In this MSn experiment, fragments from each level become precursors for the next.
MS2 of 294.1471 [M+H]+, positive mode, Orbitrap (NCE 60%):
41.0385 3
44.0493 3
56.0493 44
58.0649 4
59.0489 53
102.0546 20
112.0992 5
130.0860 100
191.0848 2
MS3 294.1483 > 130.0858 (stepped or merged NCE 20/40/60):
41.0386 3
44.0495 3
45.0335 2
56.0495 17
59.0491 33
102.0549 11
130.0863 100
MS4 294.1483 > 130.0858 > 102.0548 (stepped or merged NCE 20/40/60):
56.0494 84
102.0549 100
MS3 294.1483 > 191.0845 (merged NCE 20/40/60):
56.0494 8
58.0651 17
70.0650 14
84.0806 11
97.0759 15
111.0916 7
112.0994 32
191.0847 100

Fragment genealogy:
C11H24N3O4S+ -(C5H12N2O2S)-> C6H12NO2+ -(C2H4)-> C4H8NO2+
C11H24N3O4S+ -(C4H9NO2)-> C7H15N2O2S+
1. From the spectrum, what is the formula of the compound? C11H23N3O4S
2. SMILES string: CCOCC(=O)NCCN1CCN(S(C)(=O)=O)CC1
